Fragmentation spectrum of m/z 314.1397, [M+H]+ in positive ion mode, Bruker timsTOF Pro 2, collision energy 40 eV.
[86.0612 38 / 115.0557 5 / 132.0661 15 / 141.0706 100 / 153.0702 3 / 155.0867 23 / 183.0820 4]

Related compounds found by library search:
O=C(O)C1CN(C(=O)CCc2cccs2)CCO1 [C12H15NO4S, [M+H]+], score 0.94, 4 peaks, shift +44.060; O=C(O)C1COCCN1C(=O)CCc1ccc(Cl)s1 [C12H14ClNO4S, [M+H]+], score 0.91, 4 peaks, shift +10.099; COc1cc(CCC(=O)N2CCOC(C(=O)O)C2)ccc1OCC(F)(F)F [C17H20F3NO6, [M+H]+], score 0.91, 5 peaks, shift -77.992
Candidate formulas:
C18H19NO4 (+3.2 ppm), C10H23N3O6S (+5.3 ppm), C18H20ClN3 (-6.9 ppm), C13H19F4NO3 (+7.4 ppm); 36 CHNOPSFCl formulas within 10 ppm
Chemical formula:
C18H19NO4
Q: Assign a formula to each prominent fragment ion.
155.0867 C12H11+; 141.0706 C11H9+; 86.0612 C4H8NO+
Precursor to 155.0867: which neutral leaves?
C6H9NO4
Groups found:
carboxylic acid, amide, benzene ring, morpholine
Top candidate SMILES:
O=C(O)C1COCCN1C(=O)CCc1ccc2ccccc2c1
